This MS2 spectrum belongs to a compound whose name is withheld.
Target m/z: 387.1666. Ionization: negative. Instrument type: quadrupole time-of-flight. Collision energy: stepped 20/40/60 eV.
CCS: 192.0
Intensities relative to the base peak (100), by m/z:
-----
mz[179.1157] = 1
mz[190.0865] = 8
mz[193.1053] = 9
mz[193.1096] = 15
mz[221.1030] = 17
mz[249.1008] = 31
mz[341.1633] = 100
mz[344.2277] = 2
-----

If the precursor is [M+HCOO]-, then M = 387.1666 - 44.9982 = 342.1684 Da.
49 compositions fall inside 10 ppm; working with C18H22N4O3 (-2.3 ppm; RDBE 10).
Consistent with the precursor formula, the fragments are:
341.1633 C18H21N4O3-, loss of formic acid from the adduct (CH2O2)
249.1008 C11H13N4O3-, loss of C8H10O2
221.1030 C10H13N4O2-, loss of C9H10O3
193.1096 C9H13N4O-, loss of C10H10O4
190.0865 C11H12NO2-, loss of C8H11N3O3
Substructures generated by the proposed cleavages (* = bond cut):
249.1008 *OCC(=O)N1CC(C(N)=O)C(c2cnn(C)c2)C1
221.1030 *C(=O)N1CC(C(N)=O)C(c2cnn(C)c2)C1
193.1096 *N1CC(C(N)=O)C(c2cnn(C)c2)C1
190.0865 *CN(C*)C(=O)COCc1ccccc1
The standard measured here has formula C18H22N4O3 and structure Cn1cc(C2CN(C(=O)COCc3ccccc3)CC2C(N)=O)cn1.
Isomers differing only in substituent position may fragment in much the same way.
